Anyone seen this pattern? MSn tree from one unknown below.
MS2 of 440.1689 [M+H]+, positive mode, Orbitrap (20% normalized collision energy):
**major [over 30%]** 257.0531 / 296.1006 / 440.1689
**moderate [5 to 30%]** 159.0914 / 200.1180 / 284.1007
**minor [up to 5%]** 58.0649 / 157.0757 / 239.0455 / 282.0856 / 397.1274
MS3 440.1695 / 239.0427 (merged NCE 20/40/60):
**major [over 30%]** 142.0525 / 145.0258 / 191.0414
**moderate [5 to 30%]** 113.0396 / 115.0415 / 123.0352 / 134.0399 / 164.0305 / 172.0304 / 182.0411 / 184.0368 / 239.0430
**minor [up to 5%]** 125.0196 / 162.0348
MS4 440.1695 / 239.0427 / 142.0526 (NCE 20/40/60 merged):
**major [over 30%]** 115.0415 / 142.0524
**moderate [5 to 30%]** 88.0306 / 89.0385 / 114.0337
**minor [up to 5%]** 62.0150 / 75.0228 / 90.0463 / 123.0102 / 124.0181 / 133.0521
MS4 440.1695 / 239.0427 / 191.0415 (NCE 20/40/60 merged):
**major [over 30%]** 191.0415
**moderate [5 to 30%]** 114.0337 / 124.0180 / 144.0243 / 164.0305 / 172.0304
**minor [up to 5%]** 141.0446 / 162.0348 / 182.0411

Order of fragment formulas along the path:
C23H21F3N5O+, minus C12H15N3 gives C11H6F3N2O+, minus C2F3O gives C9H6N2+
C23H21F3N5O+, minus C12H15N3 gives C11H6F3N2O+, minus CHFO gives C10H5F2N2+
- Identify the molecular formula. C23H20F3N5O
- Which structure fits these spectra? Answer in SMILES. N#Cc1ccc(N2CCCN(C(=O)c3ccn(-c4cccc(C(F)(F)F)c4)n3)CC2)cc1
